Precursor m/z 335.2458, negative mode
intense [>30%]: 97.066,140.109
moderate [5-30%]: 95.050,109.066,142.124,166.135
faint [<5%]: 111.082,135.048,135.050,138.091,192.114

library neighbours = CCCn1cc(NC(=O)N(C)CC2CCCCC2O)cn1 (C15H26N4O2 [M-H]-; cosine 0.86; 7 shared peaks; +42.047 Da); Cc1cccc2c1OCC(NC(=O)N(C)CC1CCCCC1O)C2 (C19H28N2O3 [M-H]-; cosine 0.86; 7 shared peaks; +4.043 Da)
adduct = [M-H]-
formula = C18H32N4O2
precursor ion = C18H31N4O2-
fragments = 192.114 C10H14N3O-; 166.135 C9H16N3-; 142.124 C8H16NO-; 140.109 C8H14NO-; 109.066 C7H9O-; 97.066 C6H9O-; 95.050 C6H7O-
smiles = CCc1c(NC(=O)N(C)CC2CCCCC2O)cnn1CC(C)C
name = 3-[5-ethyl-1-(2-methylpropyl)-1H-pyrazol-4-yl]-1-[(2-hydroxycyclohexyl)methyl]-1-methylurea
instrument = Bruker timsTOF Pro 2
collision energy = 40 eV
ccs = 191.1
